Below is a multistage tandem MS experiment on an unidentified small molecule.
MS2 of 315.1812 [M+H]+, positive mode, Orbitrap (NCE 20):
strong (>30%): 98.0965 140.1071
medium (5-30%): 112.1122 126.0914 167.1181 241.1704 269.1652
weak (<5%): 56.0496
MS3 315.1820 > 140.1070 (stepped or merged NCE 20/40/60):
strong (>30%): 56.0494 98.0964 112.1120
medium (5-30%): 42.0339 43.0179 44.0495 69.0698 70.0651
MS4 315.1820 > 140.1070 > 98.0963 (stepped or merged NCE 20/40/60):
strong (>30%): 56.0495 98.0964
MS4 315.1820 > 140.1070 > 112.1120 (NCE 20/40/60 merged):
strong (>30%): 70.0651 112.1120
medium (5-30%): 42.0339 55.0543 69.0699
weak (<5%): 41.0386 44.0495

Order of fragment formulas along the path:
C17H23N4O2+ -(C9H9N3O)-> C8H14NO+ -(C2H2O)-> C6H12N+
C17H23N4O2+ -(C9H9N3O)-> C8H14NO+ -(CO)-> C7H14N+
formula: C17H22N4O2
smiles: CC1CCN(C(=O)Cn2cc(C(O)c3ccccc3)nn2)CC1
